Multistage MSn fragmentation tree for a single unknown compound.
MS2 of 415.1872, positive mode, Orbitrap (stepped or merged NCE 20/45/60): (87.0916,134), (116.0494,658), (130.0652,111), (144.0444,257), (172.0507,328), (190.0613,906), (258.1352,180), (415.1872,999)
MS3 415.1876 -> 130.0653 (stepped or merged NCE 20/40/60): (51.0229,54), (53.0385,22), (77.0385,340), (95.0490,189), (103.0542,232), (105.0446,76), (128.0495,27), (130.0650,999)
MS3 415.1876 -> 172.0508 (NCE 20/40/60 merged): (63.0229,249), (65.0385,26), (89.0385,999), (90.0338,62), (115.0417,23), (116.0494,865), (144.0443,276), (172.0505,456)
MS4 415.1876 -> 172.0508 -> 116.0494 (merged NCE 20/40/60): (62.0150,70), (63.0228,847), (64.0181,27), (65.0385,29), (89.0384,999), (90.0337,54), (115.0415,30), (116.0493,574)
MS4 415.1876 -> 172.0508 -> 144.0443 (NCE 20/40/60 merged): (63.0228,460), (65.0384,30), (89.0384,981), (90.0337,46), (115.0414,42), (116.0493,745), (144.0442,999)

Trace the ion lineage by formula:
C23H23N6O2+ -(C14H15N5O2)-> C9H8N+
C23H23N6O2+ -(C14H17N3O)-> C9H6N3O+ -(CN2O)-> C8H6N+
C23H23N6O2+ -(C14H17N3O)-> C9H6N3O+ -(N2)-> C9H6NO+
Adduct: [M+H]+
Formula: C23H22N6O2
Smiles: O=C(Cc1c[nH]c2ccccc12)N1CCN(C(=O)c2cc(-c3ccncc3)n[nH]2)CC1
Name: 2-(1H-INDOL-3-YL)-1-{4-[5-(PYRIDIN-4-YL)-1H-PYRAZOLE-3-CARBONYL]PIPERAZIN-1-YL}ETHAN-1-ONE
